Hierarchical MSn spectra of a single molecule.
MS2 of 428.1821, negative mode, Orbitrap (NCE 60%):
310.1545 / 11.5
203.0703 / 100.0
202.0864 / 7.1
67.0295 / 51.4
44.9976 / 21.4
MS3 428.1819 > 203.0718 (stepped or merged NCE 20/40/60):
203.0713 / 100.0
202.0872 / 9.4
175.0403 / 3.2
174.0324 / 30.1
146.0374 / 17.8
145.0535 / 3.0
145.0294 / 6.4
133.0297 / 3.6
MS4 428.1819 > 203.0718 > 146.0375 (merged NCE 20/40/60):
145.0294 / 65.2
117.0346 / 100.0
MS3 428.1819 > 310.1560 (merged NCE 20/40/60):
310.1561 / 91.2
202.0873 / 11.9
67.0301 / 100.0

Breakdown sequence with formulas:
C22H26N3O6- -(C10H15N3O3)-> C12H11O3- -(C3H5O)-> C9H6O2-
C22H26N3O6- -(C4H6O4)-> C18H20N3O2-
Adduct: [M+HCOO]-
Formula: C21H25N3O4
Name: N-[3-(1H-imidazol-1-yl)propyl]-2-[(2-oxo-4-propyl-2H-chromen-7-yl)oxy]propanamide
Smiles: CCCc1cc(=O)oc2cc(OC(C)C(=O)NCCCn3ccnc3)ccc12
